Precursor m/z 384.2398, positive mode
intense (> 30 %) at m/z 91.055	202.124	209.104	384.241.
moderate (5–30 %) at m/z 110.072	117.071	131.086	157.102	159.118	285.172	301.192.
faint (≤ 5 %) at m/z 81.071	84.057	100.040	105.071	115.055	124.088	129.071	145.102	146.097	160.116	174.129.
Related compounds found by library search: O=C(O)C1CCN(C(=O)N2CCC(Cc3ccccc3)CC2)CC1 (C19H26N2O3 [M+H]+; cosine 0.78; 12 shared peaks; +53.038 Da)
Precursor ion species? [M+H]+
Neutral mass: 383.2321
Possible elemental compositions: C18H38FNO2S2 (-0.7 ppm), C21H29N5O2 (+1.0 ppm), C16H32F3N5S (-1.4 ppm), C17H34FNO7 (+1.5 ppm), C16H27F2N9 (-8.4 ppm); 34 CHNOPSFCl formulas within 10 ppm
Candidate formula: C21H29N5O2
Exercise: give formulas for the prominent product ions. 209.104 C9H13N4O2+, 202.124 C13H16NO+, 91.055 C7H7+
Signature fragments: 91.055 = benzyl/tropylium
Structural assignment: COC1CC(c2nncn2C)N(C(=O)N2CCC(Cc3ccccc3)CC2)C1
Instrument: Bruker timsTOF Pro 2
Collision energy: stepped 20/40/60 eV
CCS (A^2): 198.4
